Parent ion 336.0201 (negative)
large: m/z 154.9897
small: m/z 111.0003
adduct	[M-H]-
candidate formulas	C16H13Cl2NO3 (+0.4 ppm), C9H14F3NO5S2 (+2.5 ppm), C11H11F3N3O2PS (+3.6 ppm), C8H11ClF3N3O6 (-4.4 ppm), C9H10Cl2FN7O2 (+5.0 ppm); 49 CHNOPSFCl formulas within 5 ppm
formula	C16H13Cl2NO3
precursor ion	C16H12Cl2NO3-
groups	ester, amide, benzene ring, aryl chloride
smiles	Cc1ccc(Cl)cc1NC(=O)COC(=O)c1cccc(Cl)c1
instrument	Orbitrap ID-X
collision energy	NCE 30
